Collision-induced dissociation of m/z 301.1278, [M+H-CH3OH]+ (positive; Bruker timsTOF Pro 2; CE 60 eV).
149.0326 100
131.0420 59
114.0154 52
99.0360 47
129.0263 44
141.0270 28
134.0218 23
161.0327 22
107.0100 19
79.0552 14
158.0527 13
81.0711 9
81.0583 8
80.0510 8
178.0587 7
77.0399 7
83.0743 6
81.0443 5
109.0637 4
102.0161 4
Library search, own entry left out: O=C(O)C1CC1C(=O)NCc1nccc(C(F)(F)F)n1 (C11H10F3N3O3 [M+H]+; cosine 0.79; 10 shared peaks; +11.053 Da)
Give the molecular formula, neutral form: C14H19F3N4O2
What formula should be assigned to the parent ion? C13H16F3N4O+
The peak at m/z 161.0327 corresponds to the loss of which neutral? C7H12N2O
Name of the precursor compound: 3-(2-cyclopropyl-2-methoxypropyl)-1-{[4-(trifluoromethyl)pyrimidin-2-yl]methyl}urea
In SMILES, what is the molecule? COC(C)(CNC(=O)NCc1nccc(C(F)(F)F)n1)C1CC1
